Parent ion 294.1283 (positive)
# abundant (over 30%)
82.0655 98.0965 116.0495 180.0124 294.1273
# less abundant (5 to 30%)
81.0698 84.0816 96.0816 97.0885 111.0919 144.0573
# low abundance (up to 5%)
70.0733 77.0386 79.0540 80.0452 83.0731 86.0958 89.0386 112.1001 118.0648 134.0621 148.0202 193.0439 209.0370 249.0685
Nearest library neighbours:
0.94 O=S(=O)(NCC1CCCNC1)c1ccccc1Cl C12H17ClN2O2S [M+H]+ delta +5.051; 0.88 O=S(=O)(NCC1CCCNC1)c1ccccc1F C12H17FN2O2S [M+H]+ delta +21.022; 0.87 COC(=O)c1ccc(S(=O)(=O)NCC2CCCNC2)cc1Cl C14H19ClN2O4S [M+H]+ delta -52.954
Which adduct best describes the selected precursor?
[M+H]+
Formula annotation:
C14H19N3O2S
Key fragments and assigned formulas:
180.0124 C8H6NO2S+; 116.0495 C8H6N+; 111.0919 C6H11N2+; 98.0965 C6H12N+; 97.0885 C6H11N+; 96.0816 C6H10N+; 82.0655 C5H8N+; 81.0698 C6H9+
Substructures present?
secondary amine; nitrile; sulfonamide; benzene ring; piperidine
SMILES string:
Cc1cc(C#N)ccc1S(=O)(=O)NCC1CCCNC1
Assigned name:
4-cyano-2-methyl-N-[(piperidin-3-yl)methyl]benzene-1-sulfonamide
Instrument:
Bruker timsTOF Pro 2
Energy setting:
40 eV
